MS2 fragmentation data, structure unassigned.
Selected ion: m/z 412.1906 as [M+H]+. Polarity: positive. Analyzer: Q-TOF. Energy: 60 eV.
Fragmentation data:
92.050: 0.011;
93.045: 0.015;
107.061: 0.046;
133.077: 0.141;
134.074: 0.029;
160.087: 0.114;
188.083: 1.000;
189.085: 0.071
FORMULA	C22H26ClN5O
SMILES	Cc1cc(C)n2nc(C)c(C(=O)NCC3CCN(c4cc(Cl)ccc4C)C3)c2n1
